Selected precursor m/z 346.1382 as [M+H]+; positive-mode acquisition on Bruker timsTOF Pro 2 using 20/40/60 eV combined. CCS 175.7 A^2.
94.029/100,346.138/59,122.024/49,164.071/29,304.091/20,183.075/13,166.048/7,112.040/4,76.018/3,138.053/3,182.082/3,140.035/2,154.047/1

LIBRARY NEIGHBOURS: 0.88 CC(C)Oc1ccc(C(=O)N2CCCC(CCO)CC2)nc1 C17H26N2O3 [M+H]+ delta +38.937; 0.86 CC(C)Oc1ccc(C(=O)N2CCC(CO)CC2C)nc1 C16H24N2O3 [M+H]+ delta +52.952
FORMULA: C15H18F3N3O3
FRAGMENTS: 304.091 C12H13F3N3O3+, 183.075 C6H10F3N2O+, 166.048 C6H7F3NO+, 122.024 C6H4NO2+, 112.040 C5H6NO2+, 94.029 C5H4NO+
RDBE: 7
SMILES: CC(C)Oc1ccc(C(=O)N2CC(C(N)=O)C(C(F)(F)F)C2)nc1
